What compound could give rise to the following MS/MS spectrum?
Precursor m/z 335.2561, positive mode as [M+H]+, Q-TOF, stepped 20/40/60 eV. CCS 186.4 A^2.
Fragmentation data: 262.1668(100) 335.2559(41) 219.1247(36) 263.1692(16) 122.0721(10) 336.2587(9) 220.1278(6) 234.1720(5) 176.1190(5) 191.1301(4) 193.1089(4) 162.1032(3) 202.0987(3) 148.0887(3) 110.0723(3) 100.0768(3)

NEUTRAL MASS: 334.2481
PRECURSOR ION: C17H31N6O+
FRAGMENTS: 262.1668 C13H20N5O+; 234.1720 C12H20N5+; 219.1247 C11H15N4O+; 176.1190 C10H14N3+; 122.0721 C6H8N3+
NEUTRAL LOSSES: C4H11N (diethylamine) to 262.1668
FORMULA: C17H30N6O
RDBE: 6
GROUPS: secondary amine, aniline nitrogen, urea, piperidine, piperazine, pyrazole
SMILES: CCN(CC)C(=O)N1CCCC(c2cc(N3CCNCC3)[nH]n2)C1
